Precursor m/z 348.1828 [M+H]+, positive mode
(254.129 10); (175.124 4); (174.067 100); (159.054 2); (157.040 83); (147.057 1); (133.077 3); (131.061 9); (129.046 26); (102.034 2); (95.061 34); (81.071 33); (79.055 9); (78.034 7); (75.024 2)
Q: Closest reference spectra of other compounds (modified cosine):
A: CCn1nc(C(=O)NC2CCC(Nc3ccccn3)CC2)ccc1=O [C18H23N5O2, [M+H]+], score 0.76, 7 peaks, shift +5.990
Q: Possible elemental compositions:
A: C20H21N5O (+2.6 ppm), C15H21F4N5 (+6.4 ppm), C19H25NO5 (+6.5 ppm); 38 CHNOPSFCl formulas within 10 ppm
Q: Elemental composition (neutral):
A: C20H21N5O
Q: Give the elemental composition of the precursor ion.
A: C20H22N5O+
Q: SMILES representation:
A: O=C(NC1CCC(Nc2ccccn2)CC1)c1cnc2cnccc2c1
Q: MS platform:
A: Bruker timsTOF Pro 2
Q: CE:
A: 40 eV
Q: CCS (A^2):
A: 192.1
